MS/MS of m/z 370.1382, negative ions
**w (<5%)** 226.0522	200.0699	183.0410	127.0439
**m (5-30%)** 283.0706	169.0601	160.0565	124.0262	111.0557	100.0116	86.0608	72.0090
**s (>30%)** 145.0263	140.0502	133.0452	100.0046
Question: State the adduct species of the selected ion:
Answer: [M-H]-
Question: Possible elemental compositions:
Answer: C14H25Cl2F2N5 (-0.1 ppm), C15H17N9O3 (+0.1 ppm), C17H20F3N3O3 (-0.5 ppm), C10H17F4N9O2 (+3.6 ppm), C12H27ClN5O4P (-9.3 ppm); 82 CHNOPSFCl formulas within 10 ppm
Question: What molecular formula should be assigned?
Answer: C17H20F3N3O3
Question: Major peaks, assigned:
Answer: 145.0263 C7H4F3-; 140.0502 C10H6N-; 133.0452 C9H6F-
Question: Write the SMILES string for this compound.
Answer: O=C(NCC(=O)N1CCOCC1)NC1CC1c1ccccc1C(F)(F)F
Question: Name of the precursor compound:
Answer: 1-[2-(morpholin-4-yl)-2-oxoethyl]-3-{2-[2-(trifluoromethyl)phenyl]cyclopropyl}urea
Question: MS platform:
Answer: Bruker timsTOF Pro 2
Question: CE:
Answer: 40 eV
Question: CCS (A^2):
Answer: 185.3
